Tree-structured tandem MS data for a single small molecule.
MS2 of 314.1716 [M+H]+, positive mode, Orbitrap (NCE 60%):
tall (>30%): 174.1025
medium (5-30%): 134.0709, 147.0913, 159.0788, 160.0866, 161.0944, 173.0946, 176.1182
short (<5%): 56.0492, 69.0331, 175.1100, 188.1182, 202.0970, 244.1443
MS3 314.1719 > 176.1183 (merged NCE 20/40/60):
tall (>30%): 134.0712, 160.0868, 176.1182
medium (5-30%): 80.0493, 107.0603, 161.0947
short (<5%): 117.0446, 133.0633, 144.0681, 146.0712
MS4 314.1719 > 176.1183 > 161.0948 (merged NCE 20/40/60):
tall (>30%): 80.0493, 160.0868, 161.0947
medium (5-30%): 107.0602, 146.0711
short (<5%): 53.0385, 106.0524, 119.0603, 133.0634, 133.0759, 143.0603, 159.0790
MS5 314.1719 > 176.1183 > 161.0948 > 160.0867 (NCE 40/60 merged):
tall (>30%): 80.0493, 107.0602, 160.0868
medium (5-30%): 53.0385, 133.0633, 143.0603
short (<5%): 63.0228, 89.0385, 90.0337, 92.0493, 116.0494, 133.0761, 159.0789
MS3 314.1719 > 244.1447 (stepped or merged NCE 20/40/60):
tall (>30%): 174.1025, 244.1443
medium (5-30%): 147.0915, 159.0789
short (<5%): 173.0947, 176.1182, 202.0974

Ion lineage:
C15H20N7O+ -(C5H6N4O)-> C10H14N3+ -(CH3)-> C9H11N3+ -(H)-> C9H10N3+
C15H20N7O+ -(CH2N4)-> C14H18N3O+
- Which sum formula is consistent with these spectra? C15H19N7O
- What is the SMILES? CC(C)c1nc2ccc(NC(=O)CCCn3cnnn3)cc2[nH]1
